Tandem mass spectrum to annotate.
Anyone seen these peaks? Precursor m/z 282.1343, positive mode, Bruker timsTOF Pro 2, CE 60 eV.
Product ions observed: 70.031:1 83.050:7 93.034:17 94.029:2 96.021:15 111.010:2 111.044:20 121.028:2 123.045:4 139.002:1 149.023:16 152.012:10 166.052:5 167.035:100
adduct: [M+H]+
precursor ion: C14H20NO5+
formula: C14H19NO5
name: 2-ethyl-5-(5-methyl-1,4-oxazepane-4-carbonyl)furan-3-carboxylic acid
smiles: CCc1oc(C(=O)N2CCOCCC2C)cc1C(=O)O
